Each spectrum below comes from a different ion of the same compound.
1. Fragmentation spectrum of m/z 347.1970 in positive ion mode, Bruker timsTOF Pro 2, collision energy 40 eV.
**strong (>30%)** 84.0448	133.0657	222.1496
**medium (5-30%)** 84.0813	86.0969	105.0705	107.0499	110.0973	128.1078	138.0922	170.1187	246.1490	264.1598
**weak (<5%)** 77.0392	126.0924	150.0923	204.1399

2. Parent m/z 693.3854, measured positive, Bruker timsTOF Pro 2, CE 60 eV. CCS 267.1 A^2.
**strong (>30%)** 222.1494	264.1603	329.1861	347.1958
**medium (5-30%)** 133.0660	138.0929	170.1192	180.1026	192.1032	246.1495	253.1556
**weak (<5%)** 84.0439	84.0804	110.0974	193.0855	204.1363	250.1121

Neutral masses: 346.1897 from 347.1970 as [M+H]+; 346.1891 from 693.3854 as [2M+H]+.
Composition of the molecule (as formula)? C19H26N2O4. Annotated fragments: from the [M+H]+ precursor, 222.1496 C13H20NO2+; 170.1187 C9H16NO2+; 138.0922 C8H12NO+; 133.0657 C9H9O+; 84.0448 C4H6NO+. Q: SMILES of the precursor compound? CC1(C)CN(C(=O)CC2CCC(=O)N2)CC(COc2ccccc2)O1.
